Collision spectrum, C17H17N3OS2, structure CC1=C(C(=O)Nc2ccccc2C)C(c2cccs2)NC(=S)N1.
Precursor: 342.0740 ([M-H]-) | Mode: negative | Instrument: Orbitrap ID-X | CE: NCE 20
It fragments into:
msms = {57.9751: 100, 134.0063: 3, 175.0326: 79, 209.0202: 23, 234.9995: 2, 258.0695: 28, 283.0900: 11, 308.0853: 33, 342.0730: 18}
